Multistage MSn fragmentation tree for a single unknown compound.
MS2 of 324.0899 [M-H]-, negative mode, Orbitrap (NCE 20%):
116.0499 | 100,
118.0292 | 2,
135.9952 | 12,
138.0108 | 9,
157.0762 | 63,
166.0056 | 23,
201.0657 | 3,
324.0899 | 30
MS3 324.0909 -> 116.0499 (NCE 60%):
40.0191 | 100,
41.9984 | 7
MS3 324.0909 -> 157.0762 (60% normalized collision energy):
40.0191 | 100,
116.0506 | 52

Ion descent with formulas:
C18H15ClN3O- -(C10H9ClN2O)-> C8H6N-
C18H15ClN3O- -(C8H6ClNO)-> C10H9N2-
Formula	C18H16ClN3O
Smiles	Cc1cc(C(=O)NCc2ccc(Cl)cc2)n(-c2ccccc2)n1
Name	N-[(4-CHLOROPHENYL)METHYL]-3-METHYL-1-PHENYL-1H-PYRAZOLE-5-CARBOXAMIDE
